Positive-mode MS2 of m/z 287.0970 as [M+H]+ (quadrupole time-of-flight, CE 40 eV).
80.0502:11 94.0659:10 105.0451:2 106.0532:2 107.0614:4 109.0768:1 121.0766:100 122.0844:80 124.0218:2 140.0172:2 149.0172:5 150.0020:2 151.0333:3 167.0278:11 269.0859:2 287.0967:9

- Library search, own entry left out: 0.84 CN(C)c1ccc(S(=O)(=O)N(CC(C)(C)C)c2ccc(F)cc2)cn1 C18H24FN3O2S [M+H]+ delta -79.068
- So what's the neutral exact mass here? 286.0888
- Predicted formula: C14H14N4OS
- Interpreted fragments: 167.0278 C7H7N2OS+; 149.0172 C7H5N2S+; 122.0844 C7H10N2+; 121.0766 C7H9N2+; 107.0614 C6H7N2+
- how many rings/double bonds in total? 10
- What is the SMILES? Cc1cc(Cn2cnc3c(C)csc3c2=O)c(C)nn1
